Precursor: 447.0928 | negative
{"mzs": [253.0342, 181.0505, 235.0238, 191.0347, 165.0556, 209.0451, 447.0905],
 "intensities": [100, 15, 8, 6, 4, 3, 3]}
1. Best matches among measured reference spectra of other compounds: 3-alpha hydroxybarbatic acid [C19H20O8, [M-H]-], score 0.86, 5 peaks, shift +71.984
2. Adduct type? [M-H]-
3. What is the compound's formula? C21H20O11
4. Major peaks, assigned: 253.0342 C11H9O7-; 235.0238 C11H7O6-; 181.0505 C9H9O4-
5. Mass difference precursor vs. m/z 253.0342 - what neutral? C10H10O4
6. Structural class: Phenylpropanoids and polyketides > Cinnamic acids and derivatives > Hydroxycinnamic acids and derivatives
7. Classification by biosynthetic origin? Shikimates and Phenylpropanoids / Phenylpropanoids (C6-C3)
8. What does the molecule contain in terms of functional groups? carboxylic acid; ester; phenol; alcohol; methoxy; benzene ring
9. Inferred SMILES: COc1ccc(C=CC(=O)OC(C(=O)O)C(O)(Cc2ccc(O)c(O)c2)C(=O)O)cc1O
10. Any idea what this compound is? Cimicifugic acid B
11. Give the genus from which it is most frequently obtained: Actaea
12. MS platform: Orbitrap ID-X
13. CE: NCE 15%
